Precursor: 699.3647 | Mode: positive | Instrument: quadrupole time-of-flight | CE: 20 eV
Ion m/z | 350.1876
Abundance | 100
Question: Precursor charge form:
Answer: [2M+H]+
Question: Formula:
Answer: C21H23N3O2
Question: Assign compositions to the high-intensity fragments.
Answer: 350.1876 C21H24N3O2+
